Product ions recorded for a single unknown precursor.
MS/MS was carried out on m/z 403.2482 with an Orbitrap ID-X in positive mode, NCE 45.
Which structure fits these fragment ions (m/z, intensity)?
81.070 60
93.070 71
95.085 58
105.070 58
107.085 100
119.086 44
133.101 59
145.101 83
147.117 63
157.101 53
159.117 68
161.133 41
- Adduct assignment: [M+H]+
- What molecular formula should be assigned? C24H34O5
- Predicted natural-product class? Terpenoids > Steroids > Bufadienolides
- Suggested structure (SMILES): C1C(O)CCC2(C)C1CCC1C2C(O)CC2(C)C(c3ccc(=O)oc3)CCC12O
- Compound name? Gamabufotalin
- In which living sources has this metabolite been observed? Bufo bufo, Bufo gargarizans, Bufo bankorensis
